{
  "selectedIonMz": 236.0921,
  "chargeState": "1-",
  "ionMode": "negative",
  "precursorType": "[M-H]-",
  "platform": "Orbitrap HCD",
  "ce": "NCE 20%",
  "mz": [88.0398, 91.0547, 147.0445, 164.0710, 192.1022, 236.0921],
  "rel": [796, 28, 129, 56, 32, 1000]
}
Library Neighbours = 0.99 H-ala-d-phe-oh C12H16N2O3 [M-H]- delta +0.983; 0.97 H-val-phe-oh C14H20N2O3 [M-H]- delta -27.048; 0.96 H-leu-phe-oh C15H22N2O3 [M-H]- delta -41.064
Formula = C12H15NO4
Class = Carboxylic acids and derivatives
Np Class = Amino acids and Peptides > Small peptides > Dipeptides
Groups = carboxylic acid, amide, alcohol, benzene ring
Smiles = CC(O)C(=O)NC(Cc1ccccc1)C(=O)O
Name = N-lactoyl-phenylalanine
Reported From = Mus musculus, Homo sapiens, Equus ferus, Equus caballus
